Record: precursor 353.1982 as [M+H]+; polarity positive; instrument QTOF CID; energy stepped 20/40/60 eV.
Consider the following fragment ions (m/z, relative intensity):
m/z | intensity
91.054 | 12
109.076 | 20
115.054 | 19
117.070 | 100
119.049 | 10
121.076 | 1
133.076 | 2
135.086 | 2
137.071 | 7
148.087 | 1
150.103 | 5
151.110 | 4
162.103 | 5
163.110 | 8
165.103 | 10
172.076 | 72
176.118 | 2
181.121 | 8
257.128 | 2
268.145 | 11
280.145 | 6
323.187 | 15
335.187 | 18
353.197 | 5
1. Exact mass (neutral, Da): 352.1899
2. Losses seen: H2O (water) to 335.187; CH2O (formaldehyde) to 323.187
3. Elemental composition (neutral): C20H24N4O2
4. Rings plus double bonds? 11
5. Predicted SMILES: Cc1ccc(-c2cnc(CNC3CCOC3c3cnn(C)c3C)o2)cc1
